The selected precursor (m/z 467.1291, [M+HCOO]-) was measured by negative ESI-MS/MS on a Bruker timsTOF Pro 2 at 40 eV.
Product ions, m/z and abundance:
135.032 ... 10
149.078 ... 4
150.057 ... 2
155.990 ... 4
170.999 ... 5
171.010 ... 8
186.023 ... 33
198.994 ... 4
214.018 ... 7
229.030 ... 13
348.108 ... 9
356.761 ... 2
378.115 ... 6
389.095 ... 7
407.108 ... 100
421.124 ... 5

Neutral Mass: 422.1312
Precursor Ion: C21H24FN2O7S-
Fragments: 421.124 C20H22FN2O5S-; 407.108 C19H20FN2O5S-; 389.095 C19H18FN2O4S-; 378.115 C19H21FNO4S-; 348.108 C18H19FNO3S-; 214.018 C8H8NO4S-; 186.023 C7H8NO3S-; 135.032 C7H5NO2-
Neutral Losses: CH2O2 (formic acid from the adduct) to 421.124
Formula: C20H23FN2O5S
Rdbe: 10
Groups: amide; alcohol; methoxy; sulfonamide; benzene ring; pyrrolidine; aryl fluoride
Smiles: COc1ccc(S(=O)(=O)N2CCC(CO)(Cc3ccc(F)cc3)C2)cc1C(N)=O
